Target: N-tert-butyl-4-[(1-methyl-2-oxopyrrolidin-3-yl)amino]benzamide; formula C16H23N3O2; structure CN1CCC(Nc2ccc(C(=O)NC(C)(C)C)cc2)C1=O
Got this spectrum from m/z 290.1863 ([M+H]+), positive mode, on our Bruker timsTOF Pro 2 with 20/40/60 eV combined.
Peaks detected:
**over 30%** 146.0604,163.0868,217.0973,234.1242
**5 to 30%** 93.0573,120.0442,120.0811,290.1861
